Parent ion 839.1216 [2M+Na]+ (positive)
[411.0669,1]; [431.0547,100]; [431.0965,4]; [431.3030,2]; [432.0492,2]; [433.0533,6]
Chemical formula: C19H18Cl2N2O4
Formula, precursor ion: C38H36Cl4N4NaO8+
What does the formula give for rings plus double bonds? 11
Instrument: Bruker timsTOF Pro 2
CE: 20/40/60 eV combined
Collision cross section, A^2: 263.9
